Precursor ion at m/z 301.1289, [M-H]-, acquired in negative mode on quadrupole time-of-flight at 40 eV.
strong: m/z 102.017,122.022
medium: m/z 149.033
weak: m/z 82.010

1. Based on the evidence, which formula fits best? C13H17F3N4O
2. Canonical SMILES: C1C2C(N)CC(C(=O)NCc3c(C(F)(F)F)cnn3C)C12
